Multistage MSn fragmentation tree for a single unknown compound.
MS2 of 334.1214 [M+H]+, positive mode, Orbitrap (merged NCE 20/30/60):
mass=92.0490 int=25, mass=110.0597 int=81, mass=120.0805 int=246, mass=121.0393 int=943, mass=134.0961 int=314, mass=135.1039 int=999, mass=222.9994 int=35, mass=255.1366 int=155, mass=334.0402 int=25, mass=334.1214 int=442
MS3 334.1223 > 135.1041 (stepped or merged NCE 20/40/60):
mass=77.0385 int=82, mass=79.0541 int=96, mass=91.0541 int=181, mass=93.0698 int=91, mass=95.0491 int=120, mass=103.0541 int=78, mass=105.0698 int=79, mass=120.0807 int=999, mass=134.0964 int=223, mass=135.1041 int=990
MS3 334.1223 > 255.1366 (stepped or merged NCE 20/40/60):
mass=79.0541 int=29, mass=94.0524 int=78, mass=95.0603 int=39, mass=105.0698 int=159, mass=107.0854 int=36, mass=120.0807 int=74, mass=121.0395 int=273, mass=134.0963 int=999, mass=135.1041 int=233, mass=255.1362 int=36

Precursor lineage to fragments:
C16H20N3O3S+ -(C7H7N2O3S)-> C9H13N+
C16H20N3O3S+ -(CH3O2S)-> C15H17N3O+
Question: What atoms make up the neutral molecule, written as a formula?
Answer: C16H19N3O3S
Question: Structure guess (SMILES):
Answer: Cc1ccc(C)c(N(CC(=O)Nc2cccnc2)S(C)(=O)=O)c1
